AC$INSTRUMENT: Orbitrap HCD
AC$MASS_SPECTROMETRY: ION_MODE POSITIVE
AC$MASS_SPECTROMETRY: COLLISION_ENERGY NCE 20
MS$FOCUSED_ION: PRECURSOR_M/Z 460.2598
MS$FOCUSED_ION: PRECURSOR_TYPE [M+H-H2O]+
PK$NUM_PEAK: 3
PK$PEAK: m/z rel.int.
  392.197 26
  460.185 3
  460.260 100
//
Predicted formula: C28H35N3O4
Formula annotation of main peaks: 392.197 C23H26N3O3+
Neutral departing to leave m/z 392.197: C5H8
Structural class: Benzene and substituted derivatives / Benzoic acids and derivatives
Moieties: amide, methoxy, benzene ring, piperidine
SMILES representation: COc1ccc(C(=O)N(C2CCCC2)C2(C(=O)NCc3ccccc3)CCN(C(C)=O)CC2)cc1
State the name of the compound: 1-ACETYL-N-BENZYL-4-(N-CYCLOPENTYL4-METHOXYBENZAMIDO)PIPERIDINE-4-CARBOXAMIDE
